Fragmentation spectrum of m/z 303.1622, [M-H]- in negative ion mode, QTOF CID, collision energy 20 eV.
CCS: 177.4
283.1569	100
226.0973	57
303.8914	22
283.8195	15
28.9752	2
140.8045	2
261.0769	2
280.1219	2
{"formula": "C16H21FN4O", "smiles": "COCc1n[nH]c(C2CCCCN2Cc2ccccc2F)n1"}
